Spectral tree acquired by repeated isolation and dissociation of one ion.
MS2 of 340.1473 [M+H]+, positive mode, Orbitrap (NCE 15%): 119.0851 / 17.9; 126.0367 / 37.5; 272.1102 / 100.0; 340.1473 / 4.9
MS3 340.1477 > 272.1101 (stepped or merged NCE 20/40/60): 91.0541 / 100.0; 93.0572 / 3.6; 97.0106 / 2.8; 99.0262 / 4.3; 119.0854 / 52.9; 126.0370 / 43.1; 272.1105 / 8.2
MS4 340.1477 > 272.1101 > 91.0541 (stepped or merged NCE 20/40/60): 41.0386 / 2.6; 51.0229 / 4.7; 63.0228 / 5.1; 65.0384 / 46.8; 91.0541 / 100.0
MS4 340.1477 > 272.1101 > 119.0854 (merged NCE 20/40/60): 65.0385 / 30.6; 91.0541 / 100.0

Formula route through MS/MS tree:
C19H22N3OS+ -(C3H4N2)-> C16H18NOS+ -(C9H11NOS)-> C7H7+
C19H22N3OS+ -(C3H4N2)-> C16H18NOS+ -(C7H7NOS)-> C9H11+
Molecular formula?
C19H21N3OS
Predicted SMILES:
CCC(C(=O)NCC(c1ccsc1)n1cccn1)c1ccccc1
